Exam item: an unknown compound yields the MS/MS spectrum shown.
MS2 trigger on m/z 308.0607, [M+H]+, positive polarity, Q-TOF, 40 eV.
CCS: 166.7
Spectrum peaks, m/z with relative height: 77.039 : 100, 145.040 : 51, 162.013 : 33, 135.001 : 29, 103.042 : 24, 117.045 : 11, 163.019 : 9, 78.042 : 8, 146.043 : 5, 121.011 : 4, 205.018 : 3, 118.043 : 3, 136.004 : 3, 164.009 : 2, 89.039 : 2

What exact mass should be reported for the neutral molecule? 307.0528
Fragment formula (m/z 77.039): C6H5+
What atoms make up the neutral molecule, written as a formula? C15H9N5OS
What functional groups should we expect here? benzene ring; pyridine
Best-matching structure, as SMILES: c1ccc(-c2nnc(Sc3ccc4nccnc4n3)o2)cc1
